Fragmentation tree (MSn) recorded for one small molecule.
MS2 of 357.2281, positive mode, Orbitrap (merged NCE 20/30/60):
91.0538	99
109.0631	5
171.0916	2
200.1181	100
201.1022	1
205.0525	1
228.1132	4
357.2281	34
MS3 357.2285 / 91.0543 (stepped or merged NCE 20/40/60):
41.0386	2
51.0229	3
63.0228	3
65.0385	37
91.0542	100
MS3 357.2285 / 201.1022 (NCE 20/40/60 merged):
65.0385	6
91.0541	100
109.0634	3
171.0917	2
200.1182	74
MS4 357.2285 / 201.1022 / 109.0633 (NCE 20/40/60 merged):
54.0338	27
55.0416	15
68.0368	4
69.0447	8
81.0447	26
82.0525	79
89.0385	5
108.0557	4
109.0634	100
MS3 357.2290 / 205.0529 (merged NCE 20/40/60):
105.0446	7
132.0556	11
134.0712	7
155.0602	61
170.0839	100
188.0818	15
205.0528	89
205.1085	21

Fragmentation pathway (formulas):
C20H29N4O2+, minus C13H22N4O2 gives C7H7+
Question: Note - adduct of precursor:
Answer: [M+H]+
Question: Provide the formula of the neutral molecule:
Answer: C20H28N4O2
Question: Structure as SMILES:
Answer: CC(NC(=O)C(N)Cc1cn(Cc2ccccc2)cn1)C1CCOCC1
